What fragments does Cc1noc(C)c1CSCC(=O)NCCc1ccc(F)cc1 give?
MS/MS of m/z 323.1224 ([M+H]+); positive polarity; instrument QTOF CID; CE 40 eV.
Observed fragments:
68.0495; 100.0 | 103.0538; 5.0 | 110.0604; 98.9 | 123.0608; 20.8
Ion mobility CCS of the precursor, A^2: 164.8
